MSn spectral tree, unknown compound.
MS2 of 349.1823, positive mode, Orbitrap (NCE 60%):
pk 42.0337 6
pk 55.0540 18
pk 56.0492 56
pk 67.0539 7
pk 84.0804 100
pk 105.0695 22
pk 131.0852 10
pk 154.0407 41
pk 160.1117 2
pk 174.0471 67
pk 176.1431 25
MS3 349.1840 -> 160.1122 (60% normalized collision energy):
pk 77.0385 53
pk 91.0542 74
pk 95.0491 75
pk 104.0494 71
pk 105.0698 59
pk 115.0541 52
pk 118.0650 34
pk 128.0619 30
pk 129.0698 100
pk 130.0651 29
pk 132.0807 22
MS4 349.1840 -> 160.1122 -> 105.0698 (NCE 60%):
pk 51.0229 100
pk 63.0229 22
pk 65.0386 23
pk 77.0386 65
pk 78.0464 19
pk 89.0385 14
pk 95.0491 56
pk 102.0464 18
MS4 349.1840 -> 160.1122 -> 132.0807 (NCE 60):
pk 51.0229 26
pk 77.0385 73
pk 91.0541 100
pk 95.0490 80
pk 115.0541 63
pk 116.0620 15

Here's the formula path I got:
C18H23F2N4O+ -(C7H9F2N3O)-> C11H14N+ -(C3H5N)-> C8H9+
C18H23F2N4O+ -(C7H9F2N3O)-> C11H14N+ -(C2H4)-> C9H10N+
Q: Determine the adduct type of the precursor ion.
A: [M+H]+
Q: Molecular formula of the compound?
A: C18H22F2N4O
Q: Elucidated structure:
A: Cc1ccccc1C1CCN(C(=O)Nc2ccn(CC(F)F)n2)CC1
